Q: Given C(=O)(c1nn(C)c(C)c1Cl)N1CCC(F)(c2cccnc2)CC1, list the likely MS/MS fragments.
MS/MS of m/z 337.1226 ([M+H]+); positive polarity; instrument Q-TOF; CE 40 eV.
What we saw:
157.0173=1000 / 132.0817=187 / 144.0818=151 / 143.0736=25
